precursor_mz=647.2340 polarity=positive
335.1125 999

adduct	[2M+Na]+
formula	C16H16N4O3
fragments	335.1125 C16H16N4NaO3+
instrument	Bruker timsTOF Pro 2
collision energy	20/40/60 eV combined
ccs	253.5
